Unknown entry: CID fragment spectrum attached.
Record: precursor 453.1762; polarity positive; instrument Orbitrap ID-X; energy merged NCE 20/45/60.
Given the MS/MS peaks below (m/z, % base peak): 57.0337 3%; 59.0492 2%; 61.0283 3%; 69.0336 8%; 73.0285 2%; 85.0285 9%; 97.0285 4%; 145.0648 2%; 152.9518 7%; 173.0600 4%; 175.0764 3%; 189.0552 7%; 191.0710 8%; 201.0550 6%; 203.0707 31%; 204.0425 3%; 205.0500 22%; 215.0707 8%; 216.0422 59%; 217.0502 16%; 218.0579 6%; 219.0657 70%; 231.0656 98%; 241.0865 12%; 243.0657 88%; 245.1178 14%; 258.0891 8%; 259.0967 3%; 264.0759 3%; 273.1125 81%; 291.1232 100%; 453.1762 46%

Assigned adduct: [M+H]+. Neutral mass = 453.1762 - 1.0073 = 452.1689 Da.
A 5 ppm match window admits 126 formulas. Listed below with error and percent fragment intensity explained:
C23H32O5S2 -0.4 ppm, 98%
C17H25N8O5P +0.8 ppm, 99%
C15H27F2N8O2PS +1.3 ppm, 99%
C22H28O10 +1.5 ppm, 98%
Result: C22H28O10 (+1.5 ppm, RDBE 9). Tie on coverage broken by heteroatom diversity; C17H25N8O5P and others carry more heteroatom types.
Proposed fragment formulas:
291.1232 C16H19O5+, loss of an anhydrohexose (C6H10O5)
273.1125 C16H17O4+, loss of a hexose (C6H12O6)
243.0657 C14H11O4+, loss of C8H18O6
231.0656 C13H11O4+, loss of C9H18O6
219.0657 C12H11O4+, loss of C10H18O6
So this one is 5-O-Methylvisammioside, C22H28O10, with SMILES CC(C)(OC1OC(CO)C(O)C(O)C1O)C1Cc2c(cc3oc(C)cc(=O)c3c2OC)O1.
Origin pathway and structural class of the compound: Polyketides / Chromanes
